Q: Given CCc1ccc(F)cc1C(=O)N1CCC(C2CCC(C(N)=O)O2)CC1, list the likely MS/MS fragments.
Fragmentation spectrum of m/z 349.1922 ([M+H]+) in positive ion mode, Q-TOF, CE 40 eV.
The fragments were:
high, > 30 %	151.056 [C9H8FO+]
mid, 5–30 %	103.054 [C8H7+]; 109.045 [C7H6F+]; 123.061 [C8H8F+]; 133.045 [C9H6F+]
Collision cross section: 177.0
